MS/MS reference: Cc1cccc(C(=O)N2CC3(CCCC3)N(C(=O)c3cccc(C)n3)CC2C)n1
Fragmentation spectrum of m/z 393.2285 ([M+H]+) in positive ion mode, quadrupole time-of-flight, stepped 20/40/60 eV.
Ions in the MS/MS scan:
mz 92.051 intensity 83 [C6H6N+]; mz 120.045 intensity 30 [C7H6NO+]; mz 159.092 intensity 23 [C10H11N2+]; mz 177.103 intensity 100 [C10H13N2O+]; mz 256.181 intensity 36 [C16H22N3+]; mz 313.167 intensity 56 [C17H21N4O2+]; mz 375.219 intensity 27 [C23H27N4O+]; mz 393.229 intensity 93 [C23H29N4O2+]
